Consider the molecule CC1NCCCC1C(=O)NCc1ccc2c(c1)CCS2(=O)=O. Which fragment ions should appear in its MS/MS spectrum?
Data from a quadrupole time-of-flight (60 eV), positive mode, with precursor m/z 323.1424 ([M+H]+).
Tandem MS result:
Tall | 91.055 [C7H7+], 134.019 [C8H6S+], 135.027 [C8H7S+], 163.022 [C9H7OS+]
Medium | 98.097 [C6H12N+]
Short | 109.011 [C6H5S+], 119.050, 181.033 [C9H9O2S+]
